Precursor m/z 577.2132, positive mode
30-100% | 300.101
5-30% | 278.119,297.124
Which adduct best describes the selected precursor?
[2M+Na]+
Based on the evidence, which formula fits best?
C15H16FNO3
Structure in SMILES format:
O=C(O)C1CC1C(=O)N(Cc1cccc(F)c1)C1CC1
Which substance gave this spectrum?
2-{cyclopropyl[(3-fluorophenyl)methyl]carbamoyl}cyclopropane-1-carboxylic acid
MS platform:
Bruker timsTOF Pro 2
Which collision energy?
20 eV
CCS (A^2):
223.5
